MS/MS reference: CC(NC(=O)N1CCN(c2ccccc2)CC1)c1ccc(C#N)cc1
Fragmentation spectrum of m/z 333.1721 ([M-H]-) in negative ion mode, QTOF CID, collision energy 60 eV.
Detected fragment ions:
156.031 9 C9H4N2O-
106.065 7 C7H8N-
102.035 100 C7H4N-
92.051 8 C6H6N-
